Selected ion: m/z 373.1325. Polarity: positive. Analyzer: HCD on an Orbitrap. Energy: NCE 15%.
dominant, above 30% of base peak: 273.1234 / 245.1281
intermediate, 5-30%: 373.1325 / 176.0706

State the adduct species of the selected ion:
[M+H]+
Which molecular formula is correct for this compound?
C18H20N4O3S
Assigned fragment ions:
273.1234 C15H17N2O3+, 245.1281 C14H17N2O2+, 176.0706 C10H10NO2+
Output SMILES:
CC(=O)NCc1ccc(C(=O)N2CCCC2C(=O)Nc2nccs2)cc1
